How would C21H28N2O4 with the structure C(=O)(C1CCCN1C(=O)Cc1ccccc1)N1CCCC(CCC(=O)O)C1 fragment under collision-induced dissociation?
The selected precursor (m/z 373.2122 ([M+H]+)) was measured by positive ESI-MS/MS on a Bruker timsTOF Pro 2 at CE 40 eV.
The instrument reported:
Peak m/z | Abundance (%) | label
----- | ----- | -----
70.0661 | 100.0 | C4H8N+
91.0547 | 41.1 | C7H7+
140.1077 | 2.6 | C8H14NO+
158.1184 | 16.5 | C8H16NO2+
188.1076 | 35.9 | C12H14NO+
216.1024 | 16.2 | C13H14NO2+
255.1708 | 3.2 | C13H23N2O3+
CCS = 183.7
